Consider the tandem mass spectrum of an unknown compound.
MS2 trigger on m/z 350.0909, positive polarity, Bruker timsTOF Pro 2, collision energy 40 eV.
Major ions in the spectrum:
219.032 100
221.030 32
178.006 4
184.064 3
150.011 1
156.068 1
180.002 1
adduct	[M+H]+
formula	C16H16ClN3O4
smiles	Cn1cc(C(=O)N2CCOC(C(=O)O)C2)c(-c2ccccc2Cl)n1
